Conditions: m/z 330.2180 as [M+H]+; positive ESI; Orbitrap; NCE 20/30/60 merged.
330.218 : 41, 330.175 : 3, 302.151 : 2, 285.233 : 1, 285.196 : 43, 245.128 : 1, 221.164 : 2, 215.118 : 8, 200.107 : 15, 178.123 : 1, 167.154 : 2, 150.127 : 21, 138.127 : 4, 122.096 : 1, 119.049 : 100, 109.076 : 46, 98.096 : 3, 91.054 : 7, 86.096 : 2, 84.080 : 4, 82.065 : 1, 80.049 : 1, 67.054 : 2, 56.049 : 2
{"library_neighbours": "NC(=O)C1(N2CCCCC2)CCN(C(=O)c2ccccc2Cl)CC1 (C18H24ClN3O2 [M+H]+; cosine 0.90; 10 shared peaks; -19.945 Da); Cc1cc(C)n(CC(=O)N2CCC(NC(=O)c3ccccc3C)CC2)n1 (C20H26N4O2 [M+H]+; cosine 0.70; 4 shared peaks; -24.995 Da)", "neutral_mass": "329.2103", "formula": "C19H27N3O2", "precursor_ion": "C19H28N3O2+", "smiles": "Cc1ccc(C(=O)N2CCC(C(N)=O)(N3CCCCC3)CC2)cc1"}
